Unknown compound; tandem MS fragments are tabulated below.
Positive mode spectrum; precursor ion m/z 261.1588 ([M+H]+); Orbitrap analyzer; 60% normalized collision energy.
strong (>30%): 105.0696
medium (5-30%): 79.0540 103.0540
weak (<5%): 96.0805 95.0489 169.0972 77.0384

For [M+H]+ the neutral molecule weighs 261.1588 - 1.0073 = 260.1515.
My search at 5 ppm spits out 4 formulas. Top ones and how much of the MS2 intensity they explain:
C10H21ClN6 -0.4 ppm, 13%
C10H20F4N2O +1.3 ppm, 0%
C8H17FN8O +2.3 ppm, 92%
C15H20N2O2 -3.7 ppm, 100%
Evidence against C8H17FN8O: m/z 169.0972 is matched only by C8H13N2O2+ from C15H20N2O2.
The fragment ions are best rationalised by C15H20N2O2 (delta -3.7 ppm, RDBE 7).
What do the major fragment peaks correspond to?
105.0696 C8H9+, loss of C7H12N2O2
103.0540 C8H7+, loss of C7H14N2O2
96.0805 C6H10N+, loss of C9H11NO2
95.0489 C6H7O+, loss of C9H14N2O
79.0540 C6H7+, loss of C9H14N2O2
Possible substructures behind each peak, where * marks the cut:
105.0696 *CCc1ccccc1
103.0540 *CCc1ccccc1
79.0540 *c1ccccc1
Any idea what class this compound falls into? Organoheterocyclic compounds / Azaspirodecane derivatives
Structure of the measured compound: fenspiride, C15H20N2O2, C1(=O)NCC2(CCN(CCc3ccccc3)CC2)O1.
